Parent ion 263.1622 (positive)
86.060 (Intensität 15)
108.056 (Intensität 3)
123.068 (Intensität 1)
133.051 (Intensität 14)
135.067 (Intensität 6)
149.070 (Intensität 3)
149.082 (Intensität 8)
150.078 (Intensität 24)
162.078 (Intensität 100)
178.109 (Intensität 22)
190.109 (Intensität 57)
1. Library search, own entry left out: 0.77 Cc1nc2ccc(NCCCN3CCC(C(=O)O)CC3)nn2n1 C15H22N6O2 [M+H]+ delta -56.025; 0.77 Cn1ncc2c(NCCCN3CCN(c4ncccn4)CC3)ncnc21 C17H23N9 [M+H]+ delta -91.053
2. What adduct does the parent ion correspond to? [M+H]+
3. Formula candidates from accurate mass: C12H18N6O (+2.7 ppm), C10H23N4O2P (-3.6 ppm), C12H26N2S2 (+4.5 ppm), C14H24F2S (-6.7 ppm), C11H22N2O5 (+7.8 ppm); 11 CHNOPSFCl formulas within 10 ppm
4. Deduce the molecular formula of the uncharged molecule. C12H18N6O
5. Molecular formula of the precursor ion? C12H19N6O+
6. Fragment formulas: 190.109 C9H12N5+; 162.078 C7H8N5+; 150.078 C6H8N5+
7. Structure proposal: c12ncn(C)c1ncnc2N(CC)CCC(=O)NC
8. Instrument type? Bruker timsTOF Pro 2
9. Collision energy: 40 eV
10. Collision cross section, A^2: 156.9
